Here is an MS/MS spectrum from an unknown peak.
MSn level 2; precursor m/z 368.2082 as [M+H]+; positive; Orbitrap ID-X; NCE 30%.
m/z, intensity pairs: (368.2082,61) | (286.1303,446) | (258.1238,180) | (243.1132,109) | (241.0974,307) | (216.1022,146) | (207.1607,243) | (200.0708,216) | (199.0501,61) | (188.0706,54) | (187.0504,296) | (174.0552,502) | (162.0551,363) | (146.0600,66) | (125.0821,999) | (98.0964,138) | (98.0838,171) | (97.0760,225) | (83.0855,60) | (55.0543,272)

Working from [M+H]+: M = 368.2082 - 1.0073 = 367.2009 Da.
18 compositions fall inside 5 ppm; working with C20H25N5O2 (+0.3 ppm; RDBE 11).
Working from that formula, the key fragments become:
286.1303 C14H16N5O2+, loss of C6H10
207.1607 C11H19N4+, loss of C9H7NO2
200.0708 C12H10NO2+, loss of C8H16N4
174.0552 C10H8NO2+, loss of C10H18N4
162.0551 C9H8NO2+, loss of C11H18N4
125.0821 C5H9N4+, loss of C15H17NO2
55.0543 C4H7+, loss of C16H19N5O2
Parts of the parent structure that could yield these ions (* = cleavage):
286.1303 *n1nnnc1CCCCOc1ccc2[nH]c(=O)ccc2c1
207.1607 *CCCCc1nnnn1C1CCCCC1
200.0708 *CCCOc1ccc2[nH]c(=O)ccc2c1
174.0552 *COc1ccc2[nH]c(=O)ccc2c1
Ontology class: Quinolones and derivatives
Name: 3,4-Dehydro Cilostazol; Formula: C20H25N5O2; SMILES: O=c1ccc2cc(OCCCCc3nnnn3C3CCCCC3)ccc2[nH]1
